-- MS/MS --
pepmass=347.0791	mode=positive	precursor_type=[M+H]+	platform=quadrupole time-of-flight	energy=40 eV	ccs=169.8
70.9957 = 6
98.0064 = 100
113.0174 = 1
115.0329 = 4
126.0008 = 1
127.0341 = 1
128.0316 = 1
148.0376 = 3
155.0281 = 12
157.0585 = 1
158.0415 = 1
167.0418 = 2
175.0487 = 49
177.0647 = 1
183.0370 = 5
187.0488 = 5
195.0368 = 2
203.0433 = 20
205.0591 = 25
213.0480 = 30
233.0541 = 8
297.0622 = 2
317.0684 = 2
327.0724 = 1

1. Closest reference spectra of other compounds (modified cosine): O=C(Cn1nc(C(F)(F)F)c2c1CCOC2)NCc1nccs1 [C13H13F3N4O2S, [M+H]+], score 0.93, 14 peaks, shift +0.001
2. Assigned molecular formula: C13H13F3N4O2S
3. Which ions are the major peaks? 205.0591 C8H8F3N2O+, 203.0433 C8H6F3N2O+, 187.0488 C8H6F3N2+, 175.0487 C7H6F3N2+, 115.0329 C4H7N2S+, 98.0064 C4H4NS+
4. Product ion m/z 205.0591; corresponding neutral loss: C5H6N2OS
5. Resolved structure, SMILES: O=C(Cn1nc(C(F)(F)F)c2c1CCOC2)NCc1cscn1
6. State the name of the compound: N-[(1,3-thiazol-4-yl)methyl]-2-[3-(trifluoromethyl)-1H,4H,6H,7H-pyrano[4,3-c]pyrazol-1-yl]acetamide
